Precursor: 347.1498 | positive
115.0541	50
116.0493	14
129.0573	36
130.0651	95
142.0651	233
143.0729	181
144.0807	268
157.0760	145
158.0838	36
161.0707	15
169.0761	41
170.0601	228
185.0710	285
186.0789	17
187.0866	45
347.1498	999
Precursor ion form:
[M+H]+
Give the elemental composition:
C20H18N4O2
Note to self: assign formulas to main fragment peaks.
185.0710 C11H9N2O+; 170.0601 C11H8NO+; 144.0807 C10H10N+; 143.0729 C10H9N+; 142.0651 C10H8N+
Propose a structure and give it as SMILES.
CC(=O)Nc1ccc(C=NNC(=O)c2cc3ccccc3nc2C)cc1
MS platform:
Orbitrap ID-X
CE:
merged NCE 20/45/60
